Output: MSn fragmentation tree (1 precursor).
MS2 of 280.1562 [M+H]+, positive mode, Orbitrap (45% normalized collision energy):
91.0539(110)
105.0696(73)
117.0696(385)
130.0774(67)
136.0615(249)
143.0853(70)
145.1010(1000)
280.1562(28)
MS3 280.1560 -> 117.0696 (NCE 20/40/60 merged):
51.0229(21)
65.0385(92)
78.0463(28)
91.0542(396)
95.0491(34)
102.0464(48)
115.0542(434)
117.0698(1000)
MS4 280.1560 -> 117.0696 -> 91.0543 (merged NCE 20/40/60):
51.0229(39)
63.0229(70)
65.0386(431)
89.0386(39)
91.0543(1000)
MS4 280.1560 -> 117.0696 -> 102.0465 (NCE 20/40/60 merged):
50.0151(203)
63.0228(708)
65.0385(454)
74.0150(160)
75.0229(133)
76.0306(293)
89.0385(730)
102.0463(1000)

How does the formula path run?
C16H18N5+ -(C7H9N5)-> C9H9+ -(C2H2)-> C7H7+
C16H18N5+ -(C7H9N5)-> C9H9+ -(CH3)-> C8H6+
formula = C16H17N5
smiles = c1nc(NCC2CCCc3ccccc32)c2cn[nH]c2n1
